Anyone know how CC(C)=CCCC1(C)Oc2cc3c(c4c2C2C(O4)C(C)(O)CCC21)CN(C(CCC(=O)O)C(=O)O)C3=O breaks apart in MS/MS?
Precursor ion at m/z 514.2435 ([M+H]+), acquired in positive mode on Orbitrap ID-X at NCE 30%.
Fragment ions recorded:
# m/e | norm. int.
367.191 | 72
385.202 | 54
404.223 | 140
422.233 | 743
450.228 | 388
468.239 | 999
496.233 | 174
514.244 | 106
